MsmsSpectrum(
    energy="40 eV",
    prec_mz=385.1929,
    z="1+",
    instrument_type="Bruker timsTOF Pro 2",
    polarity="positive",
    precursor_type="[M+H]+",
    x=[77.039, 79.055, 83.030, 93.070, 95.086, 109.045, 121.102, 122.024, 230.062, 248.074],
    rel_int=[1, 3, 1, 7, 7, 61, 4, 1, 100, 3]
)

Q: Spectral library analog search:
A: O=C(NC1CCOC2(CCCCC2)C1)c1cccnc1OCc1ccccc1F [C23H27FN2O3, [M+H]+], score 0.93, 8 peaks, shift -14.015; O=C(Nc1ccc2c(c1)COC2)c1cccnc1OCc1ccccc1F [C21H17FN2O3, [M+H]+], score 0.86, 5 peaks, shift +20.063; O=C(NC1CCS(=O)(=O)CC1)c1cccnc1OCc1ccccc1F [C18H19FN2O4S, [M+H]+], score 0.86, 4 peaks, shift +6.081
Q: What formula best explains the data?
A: C22H25FN2O3
Q: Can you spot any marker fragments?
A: 109.045 = fluorobenzyl
Q: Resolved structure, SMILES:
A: O=C(NC1CCOC2(CCCC2)C1)c1cccnc1OCc1ccccc1F
